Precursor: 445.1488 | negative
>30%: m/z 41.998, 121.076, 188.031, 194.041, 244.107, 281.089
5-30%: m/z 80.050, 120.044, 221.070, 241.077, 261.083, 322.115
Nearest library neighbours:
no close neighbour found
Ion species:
[M-H]-
Best-fit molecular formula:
C22H21F3N4O3
Formula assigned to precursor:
C22H20F3N4O3-
Marker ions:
41.998 = cyanate
RDBE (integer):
13
2D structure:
N1(C(=O)c2cccc(C(F)(F)F)c2)CCC(c2cc(C(=O)NCc3ccco3)n[nH]2)CC1
Instrument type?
Orbitrap ID-X
CE:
45% (normalized)
